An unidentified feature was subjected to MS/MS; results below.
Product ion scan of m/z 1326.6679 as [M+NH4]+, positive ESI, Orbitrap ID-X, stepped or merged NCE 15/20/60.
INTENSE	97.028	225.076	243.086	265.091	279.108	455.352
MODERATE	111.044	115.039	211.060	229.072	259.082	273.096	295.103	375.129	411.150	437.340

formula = C62H100O29
smiles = CC1OC(OC2C(OC(=O)C34CCC(C)(C)CC3C3=CCC5C6(C)CCC(OC7OC(COC8OCC(O)C(O)C8O)C(O)C(O)C7O)C(C)(C)C6CCC5(C)C3(C)CC4O)OCC(O)C2O)C(O)C(O)C1OC1OCC(O)C(OC2OCC(O)C(O)C2O)C1O
name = Astersaponin F
reported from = Aster tataricus
